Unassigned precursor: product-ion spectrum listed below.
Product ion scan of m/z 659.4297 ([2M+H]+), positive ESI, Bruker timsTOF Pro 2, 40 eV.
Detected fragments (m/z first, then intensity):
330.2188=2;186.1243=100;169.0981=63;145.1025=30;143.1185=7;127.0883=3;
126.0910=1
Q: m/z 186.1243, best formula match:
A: C8H16N3O2+
Q: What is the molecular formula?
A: C19H27N3O2
Q: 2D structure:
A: CC(=O)N1CCC(NC(=O)NC2CCCCc3ccccc32)CC1
